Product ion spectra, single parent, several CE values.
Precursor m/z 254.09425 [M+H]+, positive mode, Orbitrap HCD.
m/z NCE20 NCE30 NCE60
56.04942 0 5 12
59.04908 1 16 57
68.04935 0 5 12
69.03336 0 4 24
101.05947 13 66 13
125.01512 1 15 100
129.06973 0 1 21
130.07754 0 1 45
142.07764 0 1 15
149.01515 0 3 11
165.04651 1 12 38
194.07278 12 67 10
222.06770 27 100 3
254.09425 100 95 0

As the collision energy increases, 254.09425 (C13H17ClNO2+) gives way to 125.01512 (C7H6Cl+) as the dominant ion.
Q: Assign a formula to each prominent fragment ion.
222.06770 C12H13ClNO+, 194.07278 C11H13ClN+, 165.04651 C10H10Cl+, 149.01515 C9H6Cl+, 142.07764 C11H10+, 130.07754 C10H10+, 129.06973 C10H9+, 125.01512 C7H6Cl+
Top-ranked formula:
C13H16ClNO2
Predicted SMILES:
c1(Cl)ccc(C2CNCCC2C(=O)OC)cc1
